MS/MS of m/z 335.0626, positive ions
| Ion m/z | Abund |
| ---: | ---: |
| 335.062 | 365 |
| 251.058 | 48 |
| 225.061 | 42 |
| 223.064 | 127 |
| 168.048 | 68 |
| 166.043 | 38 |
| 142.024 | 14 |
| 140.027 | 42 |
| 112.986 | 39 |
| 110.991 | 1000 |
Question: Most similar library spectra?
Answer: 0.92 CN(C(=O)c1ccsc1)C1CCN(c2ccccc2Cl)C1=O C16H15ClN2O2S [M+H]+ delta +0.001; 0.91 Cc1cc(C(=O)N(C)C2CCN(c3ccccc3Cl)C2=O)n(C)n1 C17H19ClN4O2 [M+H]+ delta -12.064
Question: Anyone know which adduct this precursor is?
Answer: [M+H]+
Question: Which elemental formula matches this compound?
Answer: C16H15ClN2O2S
Question: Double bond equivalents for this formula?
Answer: 10
Question: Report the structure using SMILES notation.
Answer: CN(C(=O)c1cccs1)C1CCN(c2ccccc2Cl)C1=O
Question: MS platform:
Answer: Bruker timsTOF Pro 2
Question: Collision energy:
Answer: 20 eV
Question: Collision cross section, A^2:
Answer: 171.6
